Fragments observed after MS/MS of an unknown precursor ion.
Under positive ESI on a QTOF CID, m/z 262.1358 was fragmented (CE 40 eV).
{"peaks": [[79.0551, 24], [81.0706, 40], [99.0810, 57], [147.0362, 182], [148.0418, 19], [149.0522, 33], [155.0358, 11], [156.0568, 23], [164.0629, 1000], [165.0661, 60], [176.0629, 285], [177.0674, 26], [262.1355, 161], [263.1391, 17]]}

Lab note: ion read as [M+H]+, so M = 262.1358 - 1.0073 = 261.1285 Da.
Of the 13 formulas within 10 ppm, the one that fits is C14H16FN3O (+3.0 ppm, RDBE 8).
Fragment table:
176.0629 C9H7FN3+, loss of C5H10O
164.0629 C8H7FN3+, loss of C6H10O
149.0522 C8H6FN2+, loss of C6H11NO
147.0362 C8H4FN2+, loss of C6H13NO
99.0810 C6H11O+, loss of C8H6FN3
81.0706 C6H9+, loss of C8H8FN3O
These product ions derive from Fc1cccc2c(NCC3CCOCC3)ncnc12, molecular formula C14H16FN3O.
